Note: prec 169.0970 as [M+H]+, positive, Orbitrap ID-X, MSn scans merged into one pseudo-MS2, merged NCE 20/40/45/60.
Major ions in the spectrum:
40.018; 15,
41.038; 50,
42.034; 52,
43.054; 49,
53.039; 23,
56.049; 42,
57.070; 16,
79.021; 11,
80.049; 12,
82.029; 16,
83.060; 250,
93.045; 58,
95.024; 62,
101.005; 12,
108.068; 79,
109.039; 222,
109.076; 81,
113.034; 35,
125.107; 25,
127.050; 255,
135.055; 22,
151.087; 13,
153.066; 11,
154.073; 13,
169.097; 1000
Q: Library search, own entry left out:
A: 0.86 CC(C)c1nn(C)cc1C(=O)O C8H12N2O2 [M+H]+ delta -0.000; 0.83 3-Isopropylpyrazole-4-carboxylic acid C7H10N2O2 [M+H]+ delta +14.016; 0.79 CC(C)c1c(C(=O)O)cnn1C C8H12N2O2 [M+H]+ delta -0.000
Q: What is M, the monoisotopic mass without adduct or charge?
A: 168.0899
Q: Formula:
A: C8H12N2O2
Q: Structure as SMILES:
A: Cc1[nH]nc(C(C)C)c1C(=O)O
